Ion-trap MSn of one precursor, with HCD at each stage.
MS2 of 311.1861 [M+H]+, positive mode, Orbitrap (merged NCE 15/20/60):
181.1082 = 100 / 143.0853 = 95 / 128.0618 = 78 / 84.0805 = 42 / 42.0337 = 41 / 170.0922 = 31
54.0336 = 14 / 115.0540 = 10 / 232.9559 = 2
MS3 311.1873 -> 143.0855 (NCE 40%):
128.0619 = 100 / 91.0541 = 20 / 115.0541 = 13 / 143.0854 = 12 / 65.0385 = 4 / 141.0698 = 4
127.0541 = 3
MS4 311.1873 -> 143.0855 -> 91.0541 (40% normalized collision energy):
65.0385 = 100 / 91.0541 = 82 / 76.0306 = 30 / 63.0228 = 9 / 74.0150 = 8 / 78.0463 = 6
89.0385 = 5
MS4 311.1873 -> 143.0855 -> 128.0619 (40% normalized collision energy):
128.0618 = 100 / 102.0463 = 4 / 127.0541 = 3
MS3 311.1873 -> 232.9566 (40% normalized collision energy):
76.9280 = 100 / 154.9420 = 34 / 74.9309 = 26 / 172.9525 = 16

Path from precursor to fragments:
C18H23N4O+ -(C7H12N4O)-> C11H11+ -(C4H4)-> C7H7+
C18H23N4O+ -(C7H12N4O)-> C11H11+ -(CH3)-> C10H8+
formula	C18H22N4O
smiles	Cc1c(C(=O)N2CC=C(c3ccccc3)CC2)nnn1C(C)C
